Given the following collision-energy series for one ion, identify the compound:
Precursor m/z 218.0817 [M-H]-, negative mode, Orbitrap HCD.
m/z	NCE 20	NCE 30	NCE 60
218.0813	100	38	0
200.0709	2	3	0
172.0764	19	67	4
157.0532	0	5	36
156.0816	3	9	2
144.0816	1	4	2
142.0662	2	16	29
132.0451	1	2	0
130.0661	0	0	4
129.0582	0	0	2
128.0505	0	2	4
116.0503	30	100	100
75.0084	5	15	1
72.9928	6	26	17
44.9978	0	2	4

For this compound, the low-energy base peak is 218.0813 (C12H12NO3-) and the high-energy base peak is 116.0503 (C8H6N-).
- Which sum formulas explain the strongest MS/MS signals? 172.0764 C11H10NO-; 157.0532 C10H7NO-; 142.0662 C10H8N-; 116.0503 C8H6N-; 75.0084 C2H3O3-; 72.9928 C2HO3-
- MolecularFormula: C12H13NO3
- Structure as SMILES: CC(c1c[nH]c2ccccc12)C(O)C(=O)O
